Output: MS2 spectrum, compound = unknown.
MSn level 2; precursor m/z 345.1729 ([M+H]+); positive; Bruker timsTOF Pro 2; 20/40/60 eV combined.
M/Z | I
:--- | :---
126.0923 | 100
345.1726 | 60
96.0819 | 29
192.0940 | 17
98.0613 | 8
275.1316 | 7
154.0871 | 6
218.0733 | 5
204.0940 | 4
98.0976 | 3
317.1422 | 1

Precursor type [M+H]+; M(neutral) = 345.1729 - 1.0073 = 344.1656 Da.
Formula: C18H21FN4O2, +2.2 ppm, RDBE 10 (one of 54 candidates at 10 ppm).
Diagnostic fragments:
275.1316 C14H16FN4O+, loss of C4H6O
218.0733 C11H9FN3O+, loss of C7H13NO
204.0940 C11H11FN3+, loss of C7H11NO2
192.0940 C10H11FN3+, loss of C8H11NO2
154.0871 C8H12NO2+, loss of C10H10FN3
126.0923 C7H12NO+, loss of C11H10FN3O
98.0613 C5H8NO+, loss of C13H14FN3O
96.0819 C6H10N+, loss of C12H12FN3O2
Fragment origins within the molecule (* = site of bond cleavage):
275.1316 *CCN(*)CC(=O)Nc1cc(C)nn1-c1ccc(F)cc1
218.0733 *C(=O)Nc1cc(C)nn1-c1ccc(F)cc1
192.0940 *Nc1cc(C)nn1-c1ccc(F)cc1
154.0871 *C(=O)CN1CCOCC12CC2
The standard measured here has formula C18H21FN4O2 and structure Cc1cc(NC(=O)CN2CCOCC23CC3)n(-c2ccc(F)cc2)n1.
